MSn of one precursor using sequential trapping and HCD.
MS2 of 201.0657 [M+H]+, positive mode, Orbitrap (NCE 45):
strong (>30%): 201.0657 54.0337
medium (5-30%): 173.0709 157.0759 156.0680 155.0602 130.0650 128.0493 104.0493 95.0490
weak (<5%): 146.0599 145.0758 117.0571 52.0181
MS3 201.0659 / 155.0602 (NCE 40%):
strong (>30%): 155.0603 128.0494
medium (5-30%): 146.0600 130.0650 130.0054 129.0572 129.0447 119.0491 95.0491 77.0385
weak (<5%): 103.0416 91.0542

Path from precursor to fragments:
C11H9N2O2+, minus CH2O2 gives C10H7N2+
Best-fit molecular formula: C11H8N2O2. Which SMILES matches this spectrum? O=C(O)c1cnnc(-c2ccccc2)c1.
